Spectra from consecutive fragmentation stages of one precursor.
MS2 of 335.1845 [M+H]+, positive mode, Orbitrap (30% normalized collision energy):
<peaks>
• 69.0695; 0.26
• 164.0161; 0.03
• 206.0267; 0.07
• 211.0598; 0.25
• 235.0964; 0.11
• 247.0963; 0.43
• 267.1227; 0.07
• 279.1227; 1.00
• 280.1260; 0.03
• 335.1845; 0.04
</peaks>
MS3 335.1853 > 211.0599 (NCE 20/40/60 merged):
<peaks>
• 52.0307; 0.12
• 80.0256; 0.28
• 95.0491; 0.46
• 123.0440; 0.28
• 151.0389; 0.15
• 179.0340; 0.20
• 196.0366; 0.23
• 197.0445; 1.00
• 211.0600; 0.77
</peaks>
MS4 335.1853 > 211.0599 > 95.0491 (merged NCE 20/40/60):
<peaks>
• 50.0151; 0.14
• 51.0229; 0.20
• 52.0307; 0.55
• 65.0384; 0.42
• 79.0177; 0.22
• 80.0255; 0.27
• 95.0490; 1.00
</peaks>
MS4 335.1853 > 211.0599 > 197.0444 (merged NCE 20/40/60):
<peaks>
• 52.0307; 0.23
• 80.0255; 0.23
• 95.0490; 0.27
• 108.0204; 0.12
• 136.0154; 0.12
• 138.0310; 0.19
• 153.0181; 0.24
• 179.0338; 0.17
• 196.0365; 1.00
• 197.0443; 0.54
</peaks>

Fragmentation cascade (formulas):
C19H27O5+ -(C9H16)-> C10H11O5+ -(CH2)-> C9H9O5+
Identify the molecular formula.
C19H26O5
Putative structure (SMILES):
COC(=O)c1c2c(c(OC)c3c1CCC(C)(C)O3)OC(C)(C)CC2
